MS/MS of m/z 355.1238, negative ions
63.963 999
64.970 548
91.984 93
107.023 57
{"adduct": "[M-H]-", "candidate_formulas": "C18H20N4O2S (+1.1 ppm), C11H23ClFN6O2P (+5.1 ppm), C9H19F2N8O3P (+7.0 ppm), C22H22ClFO (-9.1 ppm), C11H21FN4O8 (-9.2 ppm); 83 CHNOPSFCl formulas within 10 ppm", "formula": "C18H20N4O2S", "precursor_ion": "C18H19N4O2S-", "fragments": "64.970 HO2S-, 63.963 O2S-", "groups": "sulfonamide; benzene ring; pyridine; imidazole", "smiles": "O=S(=O)(Cc1cccc2cccnc12)NCC1CCc2nccn2C1", "instrument": "Bruker timsTOF Pro 2", "collision_energy": "60 eV", "ccs": "183.8"}
